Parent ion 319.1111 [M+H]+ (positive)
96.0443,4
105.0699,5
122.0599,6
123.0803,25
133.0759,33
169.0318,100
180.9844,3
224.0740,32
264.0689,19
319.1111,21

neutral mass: 318.1038
formula: C16H18N2O3S
smiles: Cc1ccc(S(=O)(=O)N2CC(Oc3cccnc3)C2)cc1C
name: 3-{[1-(3,4-dimethylbenzenesulfonyl)azetidin-3-yl]oxy}pyridine
instrument: Orbitrap ID-X
collision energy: NCE 30%
